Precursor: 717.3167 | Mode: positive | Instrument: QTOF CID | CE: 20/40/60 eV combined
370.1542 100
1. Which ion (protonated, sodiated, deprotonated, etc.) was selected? [2M+Na]+
2. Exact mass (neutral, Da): 347.1634
3. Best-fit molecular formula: C21H21N3O2
4. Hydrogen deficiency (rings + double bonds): 13
